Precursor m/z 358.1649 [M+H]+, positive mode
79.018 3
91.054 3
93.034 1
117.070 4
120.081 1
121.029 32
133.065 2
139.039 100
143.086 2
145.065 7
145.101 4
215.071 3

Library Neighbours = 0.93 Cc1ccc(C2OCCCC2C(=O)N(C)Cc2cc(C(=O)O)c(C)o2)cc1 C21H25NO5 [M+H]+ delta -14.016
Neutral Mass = 357.1576
Formula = C20H23NO5
Fragments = 215.071 C13H11O3+; 145.101 C11H13+; 145.065 C10H9O+; 139.039 C7H7O3+; 121.029 C7H5O2+; 117.070 C9H9+
Smiles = Cc1oc(CN(C)C(=O)C2CCCOC2c2ccccc2)cc1C(=O)O
Instrument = Bruker timsTOF Pro 2
Collision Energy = 40 eV
Ccs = 188.3
